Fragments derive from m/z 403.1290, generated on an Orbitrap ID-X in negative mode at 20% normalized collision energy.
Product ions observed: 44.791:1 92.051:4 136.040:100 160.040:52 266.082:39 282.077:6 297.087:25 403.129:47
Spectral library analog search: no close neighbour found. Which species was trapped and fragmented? [M-H]-. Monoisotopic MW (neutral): 404.1372. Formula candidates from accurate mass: C12H24F3N6O2PS (-2.1 ppm), C11H27Cl2N8O2P (-2.2 ppm), C23H20N2O5 (-2.3 ppm); 85 CHNOPSFCl formulas within 5 ppm. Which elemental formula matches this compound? C23H20N2O5. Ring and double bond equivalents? 15. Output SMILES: O=C(O)c1ccc(NC(=O)C(Cc2ccc(O)cc2)NC(=O)c2ccccc2)cc1. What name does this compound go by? bentiromide.
